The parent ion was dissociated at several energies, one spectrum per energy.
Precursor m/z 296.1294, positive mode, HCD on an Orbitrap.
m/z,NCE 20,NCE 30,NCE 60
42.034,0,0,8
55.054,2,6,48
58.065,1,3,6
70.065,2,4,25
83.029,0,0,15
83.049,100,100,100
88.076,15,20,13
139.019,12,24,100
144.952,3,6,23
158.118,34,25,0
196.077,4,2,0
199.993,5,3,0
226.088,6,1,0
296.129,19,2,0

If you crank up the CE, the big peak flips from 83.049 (C5H7O+) to 139.019 (C7H4FO2+).
Adduct: [M+H]+
Fragments: 158.118 C8H16NO2+, 139.019 C7H4FO2+, 88.076 C4H10NO+, 83.049 C5H7O+, 83.029 C5H4F+, 70.065 C4H8N+, 55.054 C4H7+
Formula: C15H18FNO4
Smiles: CC1CN(C(=O)c2c(O)cccc2F)CC2(CCOC2)O1
